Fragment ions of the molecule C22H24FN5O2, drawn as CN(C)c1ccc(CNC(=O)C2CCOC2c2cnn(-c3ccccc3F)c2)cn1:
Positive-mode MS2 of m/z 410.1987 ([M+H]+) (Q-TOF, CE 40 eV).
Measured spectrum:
mz,intensity
135.092,100
178.098,18
410.200,10
94.066,3
123.092,2
Ion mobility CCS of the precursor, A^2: 191.4
